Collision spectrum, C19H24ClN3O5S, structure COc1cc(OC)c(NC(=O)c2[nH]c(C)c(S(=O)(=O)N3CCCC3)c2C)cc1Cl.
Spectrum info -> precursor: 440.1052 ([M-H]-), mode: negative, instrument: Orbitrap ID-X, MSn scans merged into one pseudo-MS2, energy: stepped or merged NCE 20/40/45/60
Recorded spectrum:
120.0092,11.8
155.9855,100.0
171.0084,14.8
182.9724,17.3
197.9956,6.9 = C8H5ClNO3-
292.0611,5.3
394.0621,5.4 = C17H17ClN3O4S-
440.1053,32.4 = C19H23ClN3O5S-
